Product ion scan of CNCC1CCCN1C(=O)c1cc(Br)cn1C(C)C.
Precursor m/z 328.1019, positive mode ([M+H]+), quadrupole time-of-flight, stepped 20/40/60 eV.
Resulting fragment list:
84.082:10[C5H10N+] 141.103:11[C7H13N2O+] 143.945:16[C4H3BrN+] 171.940:47[C5H3BrNO+] 213.987:33[C8H9BrNO+] 255.013:16[C10H12BrN2O+] 297.061:100[C13H18BrN2O+] 328.102:41[C14H23BrN3O+]
CCS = 175.1
